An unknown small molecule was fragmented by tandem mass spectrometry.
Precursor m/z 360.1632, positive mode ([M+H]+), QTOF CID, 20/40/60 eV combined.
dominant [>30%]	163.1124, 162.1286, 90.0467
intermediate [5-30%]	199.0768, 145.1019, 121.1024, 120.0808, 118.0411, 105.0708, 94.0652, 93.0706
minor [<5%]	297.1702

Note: [M+H]+ assumed; M = 360.1632 - 1.0073 = 359.1559 Da.
Accurate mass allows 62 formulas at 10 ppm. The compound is C20H25NO3S (+1.1 ppm, 9 rings plus double bonds).
Consistent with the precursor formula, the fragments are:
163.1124 C11H15O+, loss of C9H11NO2S
162.1286 C11H16N+, loss of C9H10O3S
121.1024 C9H13+, loss of C11H13NO3S
118.0411 C8H6O+, loss of C12H20NO2S
90.0467 C7H6+, loss of C13H20NO3S
Each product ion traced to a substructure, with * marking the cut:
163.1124 *C1CC(C)(C)Cc2oc(C)cc21
118.0411 *Cc1cccc(C(*)=O)c1
90.0467 *Cc1cccc(*)c1
Candidate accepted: Cc1cc2c(o1)CC(C)(C)CC2NC(=O)c1cccc(CS(C)=O)c1, C20H25NO3S.
